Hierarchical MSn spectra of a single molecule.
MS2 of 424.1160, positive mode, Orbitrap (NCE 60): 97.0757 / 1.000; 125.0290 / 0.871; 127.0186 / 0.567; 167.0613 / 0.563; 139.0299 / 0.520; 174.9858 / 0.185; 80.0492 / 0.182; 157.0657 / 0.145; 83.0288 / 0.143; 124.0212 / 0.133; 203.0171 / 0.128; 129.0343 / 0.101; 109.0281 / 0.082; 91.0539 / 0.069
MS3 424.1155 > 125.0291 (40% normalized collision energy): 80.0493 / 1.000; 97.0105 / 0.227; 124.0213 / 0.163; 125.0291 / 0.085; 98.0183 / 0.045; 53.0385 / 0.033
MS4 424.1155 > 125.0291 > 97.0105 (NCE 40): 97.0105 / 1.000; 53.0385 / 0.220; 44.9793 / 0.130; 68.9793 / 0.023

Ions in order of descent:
C19H23FN3O3S2+ -(C13H16FN2O3S)-> C6H7NS+ -(CH2N)-> C5H5S+
Which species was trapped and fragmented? [M+H]+
Write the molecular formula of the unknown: C19H22FN3O3S2
In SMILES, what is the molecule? CCOc1ccc(S(=O)(=O)NCC(c2ccsc2)n2nc(C)cc2C)cc1F
